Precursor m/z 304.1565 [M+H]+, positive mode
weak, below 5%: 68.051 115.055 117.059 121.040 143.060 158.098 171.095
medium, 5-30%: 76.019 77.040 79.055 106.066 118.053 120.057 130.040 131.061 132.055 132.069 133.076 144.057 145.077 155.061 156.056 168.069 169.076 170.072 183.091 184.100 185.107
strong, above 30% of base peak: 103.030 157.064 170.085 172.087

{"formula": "C18H17N5", "fragments": "183.091 C12H11N2+, 172.087 C10H10N3+, 170.085 C11H10N2+, 169.076 C11H9N2+, 157.064 C9H7N3+, 155.061 C10H7N2+, 133.076 C8H9N2+, 103.030 C6H3N2+", "groups": "nitrile, benzene ring, pyridine, pyrrolidine, imidazole", "smiles": "Cc1ccc2[nH]c(C3CCCN3c3ccc(C#N)cn3)nc2c1", "instrument": "Bruker timsTOF Pro 2", "collision_energy": "60 eV", "ccs": "177.7"}
